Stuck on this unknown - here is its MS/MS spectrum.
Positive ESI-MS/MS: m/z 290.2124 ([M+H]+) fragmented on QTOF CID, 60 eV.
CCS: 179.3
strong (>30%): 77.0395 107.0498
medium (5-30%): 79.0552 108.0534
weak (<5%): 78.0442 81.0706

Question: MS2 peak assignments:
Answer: 107.0498 C7H7O+, 81.0706 C6H9+, 79.0552 C6H7+, 77.0395 C6H5+
Question: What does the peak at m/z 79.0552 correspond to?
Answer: C6H7+
Question: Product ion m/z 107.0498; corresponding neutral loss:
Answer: C11H21NO
Question: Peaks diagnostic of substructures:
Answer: 77.0395 = phenyl
Question: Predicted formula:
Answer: C18H27NO2
Question: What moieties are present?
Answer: secondary amine; benzene ring
Question: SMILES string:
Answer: CC1(NCc2cccc(OC3CCCC3)c2)CCOCC1
Question: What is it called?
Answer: N-{[3-(cyclopentyloxy)phenyl]methyl}-4-methyloxan-4-amine
